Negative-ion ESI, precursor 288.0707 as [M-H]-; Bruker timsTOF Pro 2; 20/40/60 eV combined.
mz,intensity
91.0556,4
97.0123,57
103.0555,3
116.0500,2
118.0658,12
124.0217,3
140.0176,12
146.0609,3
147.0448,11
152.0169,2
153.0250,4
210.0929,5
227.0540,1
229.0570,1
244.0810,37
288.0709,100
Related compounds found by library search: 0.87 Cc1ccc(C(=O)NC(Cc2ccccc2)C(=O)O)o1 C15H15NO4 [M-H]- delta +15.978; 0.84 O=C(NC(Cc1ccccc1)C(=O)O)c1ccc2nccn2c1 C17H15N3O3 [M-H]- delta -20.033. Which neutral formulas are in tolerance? C15H15NO3S (+2.5 ppm), C11H14F2N3O2P (-4.1 ppm), C16H8FN5 (+5.5 ppm), C7H20ClN5OS2 (-6.2 ppm), C14H18Cl2FN (-7.1 ppm); 34 CHNOPSFCl formulas within 10 ppm. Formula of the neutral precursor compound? C15H15NO3S. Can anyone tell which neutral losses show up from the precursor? CO2 (carbon dioxide) to 244.0810. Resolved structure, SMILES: Cc1cscc1C(=O)NC(Cc1ccccc1)C(=O)O. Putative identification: (2R)-2-[(4-methylthiophen-3-yl)formamido]-3-phenylpropanoic acid.
